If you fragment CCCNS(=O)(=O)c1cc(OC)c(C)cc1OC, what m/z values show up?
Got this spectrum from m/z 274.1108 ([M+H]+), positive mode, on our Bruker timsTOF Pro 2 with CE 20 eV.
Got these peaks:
big peaks: 121.0651, 123.0807, 151.0756, 167.0707, 215.0373
mid-size peaks: 91.0544, 108.0571, 119.0496, 139.0757, 149.0712
small peaks: 77.0390, 93.0699, 136.0527, 274.1103
